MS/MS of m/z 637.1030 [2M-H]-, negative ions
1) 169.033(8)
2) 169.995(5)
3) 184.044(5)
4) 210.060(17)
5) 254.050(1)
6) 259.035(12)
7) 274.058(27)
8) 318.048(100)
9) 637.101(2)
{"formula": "C12H17NO5S2", "fragments": "274.058 C11H16NO3S2-, 210.060 C10H12NO2S-, 169.033 C8H9O2S-", "smiles": "C(CNS(=O)(=O)c1ccc(C)c(C(=O)O)c1C)S(C)=O", "instrument": "Bruker timsTOF Pro 2", "collision_energy": "stepped 20/40/60 eV", "ccs": "227.6"}
